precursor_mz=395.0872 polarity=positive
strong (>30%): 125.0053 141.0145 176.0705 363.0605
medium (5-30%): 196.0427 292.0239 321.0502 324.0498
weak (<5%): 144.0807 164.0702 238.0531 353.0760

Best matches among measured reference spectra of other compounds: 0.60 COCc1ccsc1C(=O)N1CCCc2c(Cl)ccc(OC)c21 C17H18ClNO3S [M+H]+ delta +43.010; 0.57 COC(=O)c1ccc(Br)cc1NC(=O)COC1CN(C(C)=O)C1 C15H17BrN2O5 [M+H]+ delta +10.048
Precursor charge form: [M+H]+
Formula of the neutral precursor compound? C18H16F2N2O4S
Determine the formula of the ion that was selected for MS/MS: C18H17F2N2O4S+
What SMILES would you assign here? c1(C(=O)OC)c(NC(=O)c2c(F)cccc2F)sc2c1CCN(C(C)=O)C2
Which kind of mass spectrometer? Orbitrap ID-X
Which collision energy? NCE 30%
